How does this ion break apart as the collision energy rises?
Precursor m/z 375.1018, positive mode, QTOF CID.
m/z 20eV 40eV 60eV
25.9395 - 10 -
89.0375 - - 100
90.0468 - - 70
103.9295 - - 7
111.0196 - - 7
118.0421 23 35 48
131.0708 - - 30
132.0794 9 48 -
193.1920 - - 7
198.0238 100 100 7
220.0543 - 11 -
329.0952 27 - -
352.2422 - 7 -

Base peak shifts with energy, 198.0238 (C8H8NO3S+) first, then 89.0375 (C7H5+) at the top of the ramp.
How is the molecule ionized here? [M+H]+. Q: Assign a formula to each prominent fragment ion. 329.0952 C17H17N2O3S+, 198.0238 C8H8NO3S+, 132.0794 C9H10N+, 118.0421 C8H6O+, 90.0468 C7H6+, 89.0375 C7H5+. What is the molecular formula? C18H18N2O5S. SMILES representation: NS(=O)(=O)Cc1cccc(C(=O)N2Cc3ccccc3CC2C(=O)O)c1.
